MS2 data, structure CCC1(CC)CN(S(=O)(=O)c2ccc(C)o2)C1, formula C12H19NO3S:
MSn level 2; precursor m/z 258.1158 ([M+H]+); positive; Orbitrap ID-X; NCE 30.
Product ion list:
53.0386,3% [C4H5+]  55.0542,12% [C4H7+]  79.0211,2%  97.0283,25%  112.1121,2% [C7H14N+]  144.9954,100% [C5H5O3S+]
174.0221,6% [C6H8NO3S+]
